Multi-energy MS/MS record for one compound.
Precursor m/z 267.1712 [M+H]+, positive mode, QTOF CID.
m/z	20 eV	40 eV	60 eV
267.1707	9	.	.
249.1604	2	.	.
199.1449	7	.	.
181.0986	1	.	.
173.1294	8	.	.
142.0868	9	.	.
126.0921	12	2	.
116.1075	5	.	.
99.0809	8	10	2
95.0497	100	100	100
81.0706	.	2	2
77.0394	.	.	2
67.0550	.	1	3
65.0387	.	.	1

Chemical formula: C14H22N2O3
Molecular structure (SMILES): CC(c1ccco1)N(C)C(=O)NCC1CCOCC1
